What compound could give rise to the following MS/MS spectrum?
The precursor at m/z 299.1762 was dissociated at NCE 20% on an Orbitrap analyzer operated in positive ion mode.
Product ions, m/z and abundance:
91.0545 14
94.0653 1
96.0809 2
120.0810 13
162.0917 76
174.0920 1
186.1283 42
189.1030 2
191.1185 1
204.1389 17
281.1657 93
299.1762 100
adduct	[M+H]+
neutral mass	298.1681
precursor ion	C18H23N2O2+
fragments	281.1657 C18H21N2O+; 204.1389 C13H18NO+; 186.1283 C13H16N+; 162.0917 C10H12NO+; 91.0545 C7H7+
neutral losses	H2O (water) to 281.1657
diagnostic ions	91.0545 = benzyl/tropylium
formula	C18H22N2O2
rdbe	9
groups	alcohol, tertiary amine, benzene ring, pyridine, piperidine
smiles	O=c1ccccn1CC1(O)CCN(Cc2ccccc2)CC1
